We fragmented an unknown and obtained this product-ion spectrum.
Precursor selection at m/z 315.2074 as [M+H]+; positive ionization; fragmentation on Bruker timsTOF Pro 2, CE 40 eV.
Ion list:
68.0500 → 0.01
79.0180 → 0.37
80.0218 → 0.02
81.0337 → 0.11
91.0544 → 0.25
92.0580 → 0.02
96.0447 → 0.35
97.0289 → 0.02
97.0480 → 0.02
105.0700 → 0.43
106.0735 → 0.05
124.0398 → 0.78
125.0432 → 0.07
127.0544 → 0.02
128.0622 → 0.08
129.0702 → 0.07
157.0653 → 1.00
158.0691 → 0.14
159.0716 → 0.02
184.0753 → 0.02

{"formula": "C19H26N2O2", "smiles": "CCCC(C)(NC(=O)c1ccc(CN(C)C)o1)c1ccccc1", "name": "5-[(dimethylamino)methyl]-N-(2-phenylpentan-2-yl)furan-2-carboxamide"}
